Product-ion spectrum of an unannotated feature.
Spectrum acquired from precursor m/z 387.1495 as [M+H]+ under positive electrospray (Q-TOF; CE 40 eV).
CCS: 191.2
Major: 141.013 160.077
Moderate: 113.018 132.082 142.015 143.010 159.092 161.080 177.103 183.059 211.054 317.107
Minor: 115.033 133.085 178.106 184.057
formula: C19H22N4O3S
groups: amide; lactam; benzene ring; thiazole
smiles: CC(C)C(=O)Nc1nc(CC(=O)NCCN2C(=O)Cc3ccccc32)cs1
